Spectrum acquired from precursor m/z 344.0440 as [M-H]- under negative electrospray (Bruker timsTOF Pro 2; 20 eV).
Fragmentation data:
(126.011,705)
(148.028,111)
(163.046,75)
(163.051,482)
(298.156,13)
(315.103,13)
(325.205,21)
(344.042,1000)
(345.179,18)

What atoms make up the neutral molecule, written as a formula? C16H12ClN3O4. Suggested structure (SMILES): n1(C)c(=O)oc2cc(NC(=O)C(=O)Nc3cccc(Cl)c3)ccc21.
